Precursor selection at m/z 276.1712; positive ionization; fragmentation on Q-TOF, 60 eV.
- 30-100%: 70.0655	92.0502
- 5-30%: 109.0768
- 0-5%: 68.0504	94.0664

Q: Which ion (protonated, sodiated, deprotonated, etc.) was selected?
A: [M+H]+
Q: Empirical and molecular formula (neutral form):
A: C15H21N3O2
Q: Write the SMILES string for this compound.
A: CCCC(=O)N1CCCC1C(=O)Nc1cccc(C)n1
